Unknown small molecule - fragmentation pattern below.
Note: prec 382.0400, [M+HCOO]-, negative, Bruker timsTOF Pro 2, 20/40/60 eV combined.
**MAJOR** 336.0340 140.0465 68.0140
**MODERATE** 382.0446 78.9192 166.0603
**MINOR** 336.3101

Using [M+HCOO]-, the arithmetic 382.0400 - 44.9982 gives 337.0418 Da for M.
The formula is C14H16BrN3O2 (-2.3 ppm, RDBE 8).
The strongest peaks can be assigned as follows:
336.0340 C14H15BrN3O2-, loss of formic acid from the adduct (CH2O2)
166.0603 C7H8N3O2-, loss of C8H9BrO2
140.0465 C5H6N3O2-, loss of C10H11BrO2
78.9192 Br-, loss of C15H17N3O4; bromide
68.0140 C3H2NO-, loss of C12H15BrN2O3
Structural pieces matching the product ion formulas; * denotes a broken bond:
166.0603 *C(C)NC(=O)NCc1ccon1
140.0465 *NC(=O)NCc1ccon1
68.0140 *c1ccon1
The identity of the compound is CC(Cc1ccc(Br)cc1)NC(=O)NCc1ccon1, formula C14H16BrN3O2.
